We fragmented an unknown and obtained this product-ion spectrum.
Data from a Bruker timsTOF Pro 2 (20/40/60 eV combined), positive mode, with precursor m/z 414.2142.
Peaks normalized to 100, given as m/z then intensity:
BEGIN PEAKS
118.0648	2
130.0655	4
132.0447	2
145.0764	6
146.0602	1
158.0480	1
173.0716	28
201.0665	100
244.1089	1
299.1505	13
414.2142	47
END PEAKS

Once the [M+H]+ adduct is accounted for, M = 414.2142 - 1.0073 = 413.2069 Da.
Accurate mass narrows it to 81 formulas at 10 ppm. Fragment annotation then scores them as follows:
C21H27N5O4 +1.5 ppm, 100%
C19H29F2N5OS +2.0 ppm, 100%
C19H32FN5S2 -3.4 ppm, 100%
C15H28N9O3P +4.0 ppm, 100%
C19H24FN9O -4.5 ppm, 100%
Fragment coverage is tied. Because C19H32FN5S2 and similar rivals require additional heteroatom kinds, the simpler C21H27N5O4 is chosen (+1.5 ppm; RDBE 11).
Peak-by-peak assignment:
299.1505 C16H19N4O2+, loss of C5H9NO2
201.0665 C11H9N2O2+, loss of C10H19N3O2
173.0716 C10H9N2O+, loss of C11H19N3O3
145.0764 C9H9N2+, loss of C12H19N3O4
130.0655 C9H8N+, loss of C12H20N4O4
Likely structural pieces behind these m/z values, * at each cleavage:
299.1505 *CN1CCN(C(=O)c2ccc(-n3c(C)c[nH]c3=O)cc2)CC1
201.0665 *C(=O)c1ccc(-n2c(C)c[nH]c2=O)cc1
173.0716 *c1ccc(-n2c(C)c[nH]c2=O)cc1
Compound: Cc1c[nH]c(=O)n1-c1ccc(C(=O)N2CCN(CC(=O)N3CCOCC3)CC2)cc1; Formula: C21H27N5O4
